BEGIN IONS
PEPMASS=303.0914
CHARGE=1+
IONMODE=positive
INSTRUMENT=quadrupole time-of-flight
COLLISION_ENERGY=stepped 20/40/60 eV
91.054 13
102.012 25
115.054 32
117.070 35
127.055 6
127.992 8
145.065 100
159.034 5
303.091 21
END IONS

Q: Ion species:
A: [M+H]+
Q: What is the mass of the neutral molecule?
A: 302.0837
Q: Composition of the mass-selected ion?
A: C14H15N4O2S+
Q: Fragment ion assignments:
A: 145.065 C10H9O+; 117.070 C9H9+; 115.054 C9H7+; 102.012 C2H4N3S+; 91.054 C7H7+
Q: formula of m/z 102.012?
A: C2H4N3S+
Q: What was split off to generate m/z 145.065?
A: C4H6N4OS
Q: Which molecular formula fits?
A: C14H14N4O2S
Q: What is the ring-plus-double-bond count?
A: 10
Q: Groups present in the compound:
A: urea, benzene ring, furan
Q: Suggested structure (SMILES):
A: CC(c1cc2ccccc2o1)N(C)C(=O)Nc1nncs1
